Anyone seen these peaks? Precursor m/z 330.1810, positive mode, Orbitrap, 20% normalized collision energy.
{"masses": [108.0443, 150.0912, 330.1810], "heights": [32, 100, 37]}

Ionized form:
[M+H]+
Neutral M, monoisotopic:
329.1739
Formula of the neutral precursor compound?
C18H23N3O3
Main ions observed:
150.0912 C9H12NO+, 108.0443 C6H6NO+
Enter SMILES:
CCCOc1ccc(CN2CCC(NC(=O)c3ccoc3)C2)cn1
What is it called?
N-{1-[(6-PROPOXYPYRIDIN-3-YL)METHYL]PYRROLIDIN-3-YL}FURAN-3-CARBOXAMIDE
